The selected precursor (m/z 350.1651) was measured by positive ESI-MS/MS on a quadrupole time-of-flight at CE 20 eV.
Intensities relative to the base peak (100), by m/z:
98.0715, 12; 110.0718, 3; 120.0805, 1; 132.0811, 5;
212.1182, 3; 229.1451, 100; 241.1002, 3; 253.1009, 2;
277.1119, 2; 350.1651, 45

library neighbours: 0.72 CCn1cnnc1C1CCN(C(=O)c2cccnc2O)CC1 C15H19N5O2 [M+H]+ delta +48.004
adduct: [M+H]+
candidate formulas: C16H23N5O2S (+1.7 ppm), C15H28ClN3O2S (-3.6 ppm), C8H19F4N9O2 (-5.6 ppm); 53 CHNOPSFCl formulas within 10 ppm
formula: C16H23N5O2S
groups: aniline nitrogen, sulfonamide, benzene ring
smiles: CCc1nc(CNc2ccc(C)c(S(=O)(=O)NC3CC3)c2C)n[nH]1
